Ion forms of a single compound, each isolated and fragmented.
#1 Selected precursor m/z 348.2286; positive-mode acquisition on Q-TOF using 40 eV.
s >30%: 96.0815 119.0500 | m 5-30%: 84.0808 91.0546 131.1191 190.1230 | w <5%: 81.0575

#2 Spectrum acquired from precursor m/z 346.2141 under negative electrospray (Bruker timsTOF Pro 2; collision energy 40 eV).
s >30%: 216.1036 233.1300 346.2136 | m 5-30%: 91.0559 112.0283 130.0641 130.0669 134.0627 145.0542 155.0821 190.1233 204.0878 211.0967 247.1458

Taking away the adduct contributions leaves 347.2213 from 348.2286 as [M+H]+; 347.2214 from 346.2141 as [M-H]-.
{"formula": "C19H29N3O3", "fragments": "from the [M+H]+ precursor, 190.1230 C12H16NO+, 119.0500 C8H7O+, 96.0815 C6H10N+, 91.0546 C7H7+, 84.0808 C5H10N+", "smiles": "Cc1cccc(C(=O)NC(C(=O)NCC2(O)CCN(C)C2)C(C)C)c1"}
